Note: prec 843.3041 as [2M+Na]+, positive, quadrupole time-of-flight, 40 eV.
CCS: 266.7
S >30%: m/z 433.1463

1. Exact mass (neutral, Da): 410.1566
2. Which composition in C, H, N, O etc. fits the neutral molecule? C19H21F3N4O3
